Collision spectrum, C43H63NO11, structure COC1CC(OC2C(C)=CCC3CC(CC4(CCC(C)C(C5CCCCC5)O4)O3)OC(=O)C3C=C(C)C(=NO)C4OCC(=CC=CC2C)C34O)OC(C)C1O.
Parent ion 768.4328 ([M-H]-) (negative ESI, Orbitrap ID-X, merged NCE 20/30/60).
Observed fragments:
57.034:19 <C3H5O-> / 85.029:100 <C4H5O2-> / 211.169:40 / 238.086:20 / 255.089:26
